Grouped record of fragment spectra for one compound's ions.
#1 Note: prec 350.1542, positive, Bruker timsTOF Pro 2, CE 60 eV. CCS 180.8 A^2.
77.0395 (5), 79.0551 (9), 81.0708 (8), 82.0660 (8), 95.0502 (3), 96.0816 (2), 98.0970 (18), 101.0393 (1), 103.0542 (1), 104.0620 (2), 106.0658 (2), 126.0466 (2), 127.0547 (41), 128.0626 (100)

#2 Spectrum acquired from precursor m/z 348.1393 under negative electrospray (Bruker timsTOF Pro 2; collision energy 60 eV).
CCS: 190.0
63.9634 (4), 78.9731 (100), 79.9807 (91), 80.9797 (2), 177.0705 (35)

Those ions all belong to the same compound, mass 349.1469 from 350.1542 as [M+H]+; 349.1466 from 348.1393 as [M-H]-.
Best-fit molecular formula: C17H23N3O3S
For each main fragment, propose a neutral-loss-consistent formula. from the [M-H]- precursor, 177.0705 C6H13N2O2S-; 79.9807 H2NO2S-; 78.9731 HNO2S-; 63.9634 O2S-
SMILES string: C#CCC(NC(=O)N1CCC(CS(N)(=O)=O)CC1)c1ccccc1
